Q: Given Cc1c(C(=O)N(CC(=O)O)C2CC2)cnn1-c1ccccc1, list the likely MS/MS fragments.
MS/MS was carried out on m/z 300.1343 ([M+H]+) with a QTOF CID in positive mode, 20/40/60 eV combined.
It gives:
70.0655 <2> [C4H8N+],
77.0388 <16> [C6H5+],
103.0546 <2>,
114.0561 <3> [C5H8NO2+],
116.0498 <3>,
117.0574 <3>,
118.0659 <22>,
130.0658 <10>,
142.0538 <2> [C9H6N2+],
156.0707 <2> [C10H8N2+],
157.0764 <6> [C10H9N2+],
158.0834 <4>,
159.0920 <11> [C10H11N2+],
185.0716 <46> [C11H9N2O+],
203.0823 <4>,
300.1346 <100> [C16H18N3O3+]
